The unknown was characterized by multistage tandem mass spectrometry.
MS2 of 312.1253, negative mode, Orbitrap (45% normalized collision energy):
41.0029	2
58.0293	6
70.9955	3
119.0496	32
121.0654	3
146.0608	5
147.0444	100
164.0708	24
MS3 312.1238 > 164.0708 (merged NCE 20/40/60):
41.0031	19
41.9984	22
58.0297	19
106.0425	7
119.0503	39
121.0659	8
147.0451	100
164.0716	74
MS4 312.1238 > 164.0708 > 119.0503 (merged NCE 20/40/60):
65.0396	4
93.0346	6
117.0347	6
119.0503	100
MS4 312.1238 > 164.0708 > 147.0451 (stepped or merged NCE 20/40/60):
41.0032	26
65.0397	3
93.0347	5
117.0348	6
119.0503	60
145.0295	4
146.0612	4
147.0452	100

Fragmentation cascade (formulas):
C18H18NO4- -(C9H8O2)-> C9H10NO2- -(CH3NO)-> C8H7O-
C18H18NO4- -(C9H8O2)-> C9H10NO2- -(H3N)-> C9H7O2-
ADDUCT	[M-H]-
FORMULA	C18H19NO4
SMILES	C1Oc2ccc(CCNC(=O)c3ccccc3CCO)cc2O1
NAME	N-[2-(1,3-benzodioxol-5-yl)ethyl]-2-(2-hydroxyethyl)benzamide
